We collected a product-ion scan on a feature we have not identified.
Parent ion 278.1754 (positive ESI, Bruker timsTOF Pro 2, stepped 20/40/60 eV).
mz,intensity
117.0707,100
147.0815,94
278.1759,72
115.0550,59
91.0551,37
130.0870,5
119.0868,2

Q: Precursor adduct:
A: [M+H]+
Q: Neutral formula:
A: C16H23NO3
Q: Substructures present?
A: alcohol; tertiary amine; benzene ring; morpholine
Q: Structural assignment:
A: CC1COC(CO)CN1Cc1cccc2c1CCOC2
